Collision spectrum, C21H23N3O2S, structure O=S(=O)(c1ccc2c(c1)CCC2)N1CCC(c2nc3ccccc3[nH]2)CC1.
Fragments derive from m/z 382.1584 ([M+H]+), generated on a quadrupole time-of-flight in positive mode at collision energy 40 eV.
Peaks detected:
+++ > 30 % | 117.0701 [C9H9+], 119.0606 [C7H7N2+], 145.0765 [C9H9N2+], 382.1583 [C21H24N3O2S+]
++ 5–30 % | 158.0846 [C10H10N2+], 159.0917 [C10H11N2+], 200.1186 [C12H14N3+], 201.1260
